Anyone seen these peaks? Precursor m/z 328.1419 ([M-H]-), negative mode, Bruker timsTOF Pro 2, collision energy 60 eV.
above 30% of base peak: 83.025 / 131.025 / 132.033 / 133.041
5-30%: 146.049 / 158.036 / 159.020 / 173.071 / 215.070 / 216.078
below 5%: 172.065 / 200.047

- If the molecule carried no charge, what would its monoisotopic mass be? 329.1488
- Fragment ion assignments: 216.078 C11H10N3O2-, 173.071 C10H9N2O-, 159.020 C8H3N2O2-, 158.036 C8H4N3O-, 133.041 C7H5N2O-, 131.025 C7H3N2O-, 83.025 C3H3N2O-
- If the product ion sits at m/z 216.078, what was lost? C5H8N2O
- What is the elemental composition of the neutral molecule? C16H19N5O3
- IHD? 10
- Structural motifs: amide; benzene ring; imidazole
- Canonical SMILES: CCOc1nc2cc(C(=O)NC(C)(C)c3noc(C)n3)ccc2[nH]1
